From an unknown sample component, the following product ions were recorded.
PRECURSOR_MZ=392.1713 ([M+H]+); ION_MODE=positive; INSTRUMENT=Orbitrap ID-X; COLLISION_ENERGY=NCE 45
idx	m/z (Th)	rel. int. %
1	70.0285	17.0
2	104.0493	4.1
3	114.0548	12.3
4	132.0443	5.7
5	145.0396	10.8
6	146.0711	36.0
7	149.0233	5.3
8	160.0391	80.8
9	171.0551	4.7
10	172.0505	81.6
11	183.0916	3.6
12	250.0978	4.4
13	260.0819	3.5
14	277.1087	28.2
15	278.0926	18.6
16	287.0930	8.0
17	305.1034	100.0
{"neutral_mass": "391.1644", "precursor_ion": "C21H22N5O3+", "formula": "C21H21N5O3", "rdbe": "14", "smiles": "C1CN(C(=O)c2cccc(NC(=O)c3ccc(-n4cnnc4)cc3)c2C)CCO1"}
